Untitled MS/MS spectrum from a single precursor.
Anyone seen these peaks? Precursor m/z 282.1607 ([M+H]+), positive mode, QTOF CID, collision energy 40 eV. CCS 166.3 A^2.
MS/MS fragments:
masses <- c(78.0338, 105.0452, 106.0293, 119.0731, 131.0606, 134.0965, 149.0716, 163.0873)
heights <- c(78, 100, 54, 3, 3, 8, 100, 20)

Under [M+H]+, neutral M equals 282.1607 - 1.0073 = 281.1534 Da.
Entry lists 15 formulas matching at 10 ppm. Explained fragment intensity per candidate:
C14H20FN3O2 -1.9 ppm, 100%
C17H19N3O +2.2 ppm, 100%
C14H23N3OS -9.8 ppm, 100%
Coverage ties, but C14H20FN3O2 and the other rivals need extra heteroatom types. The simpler C17H19N3O is right (+2.2 ppm; RDBE 10).
What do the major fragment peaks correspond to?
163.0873 C9H11N2O+, loss of C8H9N
149.0716 C8H9N2O+, loss of C9H11N
134.0965 C9H12N+, loss of C8H8N2O
131.0606 C8H7N2+, loss of C9H13NO
106.0293 C6H4NO+, loss of C11H16N2
105.0452 C6H5N2+, loss of C11H15NO
78.0338 C5H4N+, loss of C12H16N2O
Note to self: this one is CN1CCN(C(=O)c2ccccn2)C(c2ccccc2)C1, C17H19N3O.
